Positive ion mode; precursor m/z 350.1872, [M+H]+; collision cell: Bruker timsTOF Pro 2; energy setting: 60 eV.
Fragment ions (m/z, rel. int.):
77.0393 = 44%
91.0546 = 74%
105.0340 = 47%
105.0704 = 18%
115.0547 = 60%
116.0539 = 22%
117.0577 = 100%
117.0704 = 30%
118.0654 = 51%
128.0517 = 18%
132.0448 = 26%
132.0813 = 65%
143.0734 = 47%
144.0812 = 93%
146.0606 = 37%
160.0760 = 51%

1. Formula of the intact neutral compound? C21H23N3O2
2. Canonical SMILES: O=C(NCCc1c[nH]c2ccccc12)c1ccccc1N1CCOCC1
3. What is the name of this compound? N-[2-(1H-indol-3-yl)ethyl]-2-(morpholin-4-yl)benzamide
